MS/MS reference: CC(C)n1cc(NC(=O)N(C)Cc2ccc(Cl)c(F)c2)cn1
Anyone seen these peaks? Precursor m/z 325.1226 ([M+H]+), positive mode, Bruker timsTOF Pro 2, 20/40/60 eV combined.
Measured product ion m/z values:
82.0405 (4, C3H4N3+), 107.0301 (5, C7H4F+), 108.0374 (3, C7H5F+), 110.0357 (100, C4H4N3O+), 143.0066 (96, C7H5ClF+), 152.0825 (62, C7H10N3O+), 174.0487 (13, C8H10ClFN+), 283.0766 (46, C12H13ClFN4O+), 325.1231 (59, C15H19ClFN4O+)
Ion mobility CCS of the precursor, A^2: 180.4
